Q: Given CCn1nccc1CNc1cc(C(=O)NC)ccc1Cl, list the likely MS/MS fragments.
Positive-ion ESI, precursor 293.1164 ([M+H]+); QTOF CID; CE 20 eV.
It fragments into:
81.0455 : 3 "C4H5N2+" / 109.0765 : 27 "C6H9N2+" / 169.0639 : 2 / 197.0478 : 5 "C9H10ClN2O+" / 197.0953 : 3 / 198.1030 : 27 "C12H12N3+" / 226.0981 : 53 "C13H12N3O+" / 262.0748 : 100 "C13H13ClN3O+" / 293.1170 : 21 "C14H18ClN4O+"
